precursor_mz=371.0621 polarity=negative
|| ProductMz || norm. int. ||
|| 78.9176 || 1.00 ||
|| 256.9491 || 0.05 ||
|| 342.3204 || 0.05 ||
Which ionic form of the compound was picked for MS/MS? [M+HCOO]-
Suggest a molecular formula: C14H19BrN2O2
SMILES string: CC(Cc1cccc(Br)c1)NC(=O)C1CC(O)CN1
Instrument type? Bruker timsTOF Pro 2
Collision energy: 60 eV
CCS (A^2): 177.0
